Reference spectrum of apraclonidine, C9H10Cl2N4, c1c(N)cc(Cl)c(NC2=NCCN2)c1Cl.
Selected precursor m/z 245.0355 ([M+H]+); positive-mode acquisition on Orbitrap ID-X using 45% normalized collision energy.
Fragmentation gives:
ABUNDANT [> 30 %] at m/z 44.049 / 174.090 / 209.059 / 245.035.
LESS ABUNDANT [5–30 %] at m/z 59.060 / 147.079 / 173.082 / 174.982 / 175.098 / 199.978 / 201.993 / 228.009.
LOW ABUNDANCE [≤ 5 %] at m/z 69.045 / 71.060 / 146.071 / 167.025 / 168.032 / 176.998 / 181.027 / 186.982.
